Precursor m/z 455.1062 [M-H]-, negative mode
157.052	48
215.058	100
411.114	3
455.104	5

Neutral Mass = 456.1135
Formula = C21H21ClN6O2S
Rdbe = 14
Smiles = CCCCc1nc(Cl)c(C(=O)OC)n1Cc1ccc(-c2ccccc2-c2nn[nH]n2)s1
Instrument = Orbitrap ID-X
Collision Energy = 20% (normalized)
